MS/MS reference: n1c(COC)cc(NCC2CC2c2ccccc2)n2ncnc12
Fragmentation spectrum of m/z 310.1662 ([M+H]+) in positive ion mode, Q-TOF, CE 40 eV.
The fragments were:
91.054=100% <C7H7+>|95.036=26%|115.055=8% <C9H7+>|116.062=21% <C9H8+>|129.070=20% <C10H9+>
131.086=86% <C10H11+>|148.063=32% <C6H6N5+>|180.089=10% <C7H10N5O+>
